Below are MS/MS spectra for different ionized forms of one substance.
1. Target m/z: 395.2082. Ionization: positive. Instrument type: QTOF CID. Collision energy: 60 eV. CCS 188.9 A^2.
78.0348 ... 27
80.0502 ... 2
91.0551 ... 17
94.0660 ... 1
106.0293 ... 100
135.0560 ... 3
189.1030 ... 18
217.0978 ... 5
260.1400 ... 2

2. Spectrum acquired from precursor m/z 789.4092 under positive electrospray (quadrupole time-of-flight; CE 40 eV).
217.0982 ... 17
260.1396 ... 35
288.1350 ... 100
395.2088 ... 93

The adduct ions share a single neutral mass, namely 394.2009 from 395.2082 as [M+H]+, 394.2010 from 789.4092 as [2M+H]+.
{"formula": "C22H26N4O3", "fragments": "from the [M+H]+ precursor, 217.0978 C12H13N2O2+; 189.1030 C11H13N2O+; 106.0293 C6H4NO+; 91.0551 C7H7+; 78.0348 C5H4N+", "smiles": "CC(NC(=O)C1CCCN(C(=O)c2ccncc2)C1)C(=O)NCc1ccccc1"}
